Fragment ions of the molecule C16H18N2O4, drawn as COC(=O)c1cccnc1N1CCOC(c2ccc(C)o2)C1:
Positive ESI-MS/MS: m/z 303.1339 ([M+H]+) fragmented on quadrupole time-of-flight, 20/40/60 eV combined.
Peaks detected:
Product m/z;abundance [%]
78.0338;18.6
147.0559;76.4
155.0608;17.6
179.0822;43.6
183.0558;31.9
207.0771;28.0
303.1346;100.0
Ion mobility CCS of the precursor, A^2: 165.8
